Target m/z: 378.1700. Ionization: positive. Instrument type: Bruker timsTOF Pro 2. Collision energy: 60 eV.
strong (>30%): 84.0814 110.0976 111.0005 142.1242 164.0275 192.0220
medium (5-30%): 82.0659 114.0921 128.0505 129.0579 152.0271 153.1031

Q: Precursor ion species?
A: [M+H]+
Q: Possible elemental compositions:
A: C23H23NO4 (0.0 ppm), C18H24ClN5O2 (+2.3 ppm), C9H23F3N9O2P (-9.9 ppm); 86 CHNOPSFCl formulas within 10 ppm
Q: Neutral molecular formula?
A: C18H24ClN5O2
Q: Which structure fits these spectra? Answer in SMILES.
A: COCCN1CCCC(NC(=O)c2nnn(-c3cccc(Cl)c3)c2C)C1
